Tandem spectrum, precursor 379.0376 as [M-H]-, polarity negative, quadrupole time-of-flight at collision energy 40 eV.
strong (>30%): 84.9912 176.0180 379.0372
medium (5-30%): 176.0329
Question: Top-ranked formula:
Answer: C17H11F3N2O3S
Question: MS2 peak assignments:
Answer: 176.0329 C7H5F3NO-, 176.0180 C9H6NOS-, 84.9912 CF3O-
Question: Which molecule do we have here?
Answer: 2-oxo-6-(thiophen-2-yl)-N-[3-(trifluoromethoxy)phenyl]-1,2-dihydropyridine-3-carboxamide
Question: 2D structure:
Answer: O=C(Nc1cccc(OC(F)(F)F)c1)c1ccc(-c2cccs2)[nH]c1=O
